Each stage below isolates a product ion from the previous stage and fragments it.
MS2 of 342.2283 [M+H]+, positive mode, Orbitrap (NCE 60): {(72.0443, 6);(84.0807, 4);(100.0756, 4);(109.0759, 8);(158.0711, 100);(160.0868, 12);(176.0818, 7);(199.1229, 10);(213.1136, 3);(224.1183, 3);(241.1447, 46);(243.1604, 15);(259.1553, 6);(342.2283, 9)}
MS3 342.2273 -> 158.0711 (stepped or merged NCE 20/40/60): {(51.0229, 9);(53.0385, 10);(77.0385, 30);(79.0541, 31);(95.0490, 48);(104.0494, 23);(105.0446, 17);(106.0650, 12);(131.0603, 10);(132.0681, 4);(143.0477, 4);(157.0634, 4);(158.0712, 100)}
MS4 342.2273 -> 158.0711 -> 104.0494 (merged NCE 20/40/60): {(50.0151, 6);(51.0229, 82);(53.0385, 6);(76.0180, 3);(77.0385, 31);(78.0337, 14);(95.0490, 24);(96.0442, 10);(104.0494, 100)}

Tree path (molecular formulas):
C19H28N5O+ -(C10H20N2O)-> C9H8N3+ -(C2H2N2)-> C7H6N+
formula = C19H27N5O
smiles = CCN(CC)C(=O)c1nc(N2CCCCC2)c2c(C)cc(C)nc2n1
name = N,N-DIETHYL-5,7-DIMETHYL-4-(PIPERIDIN-1-YL)PYRIDO[2,3-D]PYRIMIDINE-2-CARBOXAMIDE
